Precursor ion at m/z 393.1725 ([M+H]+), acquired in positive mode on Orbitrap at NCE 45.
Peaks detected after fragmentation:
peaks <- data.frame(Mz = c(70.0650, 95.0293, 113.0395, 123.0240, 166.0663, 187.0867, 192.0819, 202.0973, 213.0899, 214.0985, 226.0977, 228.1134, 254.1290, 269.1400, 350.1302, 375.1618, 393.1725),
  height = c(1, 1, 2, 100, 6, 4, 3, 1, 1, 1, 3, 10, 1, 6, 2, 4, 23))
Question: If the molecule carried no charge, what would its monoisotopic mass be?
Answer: 392.1649
Question: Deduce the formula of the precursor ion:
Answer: C22H22FN4O2+
Question: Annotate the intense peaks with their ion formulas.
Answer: 269.1400 C15H17N4O+; 228.1134 C13H14N3O+; 187.0867 C11H11N2O+; 166.0663 C9H9FNO+; 123.0240 C7H4FO+
Question: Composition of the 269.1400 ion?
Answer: C15H17N4O+
Question: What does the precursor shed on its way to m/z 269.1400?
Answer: C7H5FO
Question: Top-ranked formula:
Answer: C22H21FN4O2
Question: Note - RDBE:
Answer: 14
Question: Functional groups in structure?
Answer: amide, methoxy, aniline nitrogen, benzene ring, piperazine, aryl fluoride
Question: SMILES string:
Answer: COc1ccc(-c2ccc(N3CCN(C(=O)c4cccc(F)c4)CC3)nn2)cc1
